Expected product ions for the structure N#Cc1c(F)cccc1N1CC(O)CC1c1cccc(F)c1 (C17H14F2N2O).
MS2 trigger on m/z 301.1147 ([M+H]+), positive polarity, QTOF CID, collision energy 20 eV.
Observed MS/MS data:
mz 137.052 intensity 10;
mz 147.062 intensity 28;
mz 149.052 intensity 4;
mz 150.060 intensity 4;
mz 151.068 intensity 9;
mz 162.073 intensity 9;
mz 179.062 intensity 14;
mz 256.094 intensity 4;
mz 266.078 intensity 22;
mz 281.089 intensity 4;
mz 283.105 intensity 100
